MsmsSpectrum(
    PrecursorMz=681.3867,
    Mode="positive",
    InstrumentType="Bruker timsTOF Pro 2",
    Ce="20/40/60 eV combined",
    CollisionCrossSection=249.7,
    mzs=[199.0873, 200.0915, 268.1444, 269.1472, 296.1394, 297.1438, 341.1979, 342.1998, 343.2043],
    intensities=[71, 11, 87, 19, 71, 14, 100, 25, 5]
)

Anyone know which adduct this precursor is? [2M+H]+. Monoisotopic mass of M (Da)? 340.1899. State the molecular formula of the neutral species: C19H24N4O2. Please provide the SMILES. Cc1cccc(-c2nc(C(=O)N3CCCC3C(=O)N(C)C)c(C)[nH]2)c1. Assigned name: N,N-dimethyl-1-[5-methyl-2-(3-methylphenyl)-1H-imidazole-4-carbonyl]pyrrolidine-2-carboxamide.
